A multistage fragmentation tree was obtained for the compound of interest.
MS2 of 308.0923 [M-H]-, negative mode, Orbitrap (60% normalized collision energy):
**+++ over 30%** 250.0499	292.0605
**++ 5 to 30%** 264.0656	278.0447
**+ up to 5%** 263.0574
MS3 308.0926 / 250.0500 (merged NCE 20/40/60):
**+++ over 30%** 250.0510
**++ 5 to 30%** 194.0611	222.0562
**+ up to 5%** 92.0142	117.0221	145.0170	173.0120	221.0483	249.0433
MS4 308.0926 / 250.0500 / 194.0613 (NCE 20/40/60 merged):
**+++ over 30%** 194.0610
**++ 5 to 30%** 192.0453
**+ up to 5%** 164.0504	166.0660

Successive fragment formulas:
C18H14NO4-, minus C3H6O gives C15H8NO3-, minus C2O2 gives C13H8NO-
1. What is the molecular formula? C18H15NO4
2. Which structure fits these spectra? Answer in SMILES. COc1cc2[nH]cc(C(=O)c3ccccc3)c(=O)c2cc1OC
